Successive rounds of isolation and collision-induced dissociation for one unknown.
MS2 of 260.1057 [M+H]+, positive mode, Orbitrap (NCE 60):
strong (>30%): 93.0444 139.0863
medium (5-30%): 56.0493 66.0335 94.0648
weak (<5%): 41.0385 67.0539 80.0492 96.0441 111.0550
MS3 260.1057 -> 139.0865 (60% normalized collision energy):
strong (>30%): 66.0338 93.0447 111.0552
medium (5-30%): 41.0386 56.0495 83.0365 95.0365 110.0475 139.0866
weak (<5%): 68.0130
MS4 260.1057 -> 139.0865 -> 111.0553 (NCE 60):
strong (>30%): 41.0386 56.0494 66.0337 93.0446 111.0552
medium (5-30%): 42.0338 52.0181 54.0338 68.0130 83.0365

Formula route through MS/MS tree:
C10H18N3O3S+ -(C3H7NO2S)-> C7H11N2O+ -(C2H4)-> C5H7N2O+
Predicted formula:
C10H17N3O3S
SMILES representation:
c1(NCCOC)ccnc(S(=O)(=O)NCC)c1
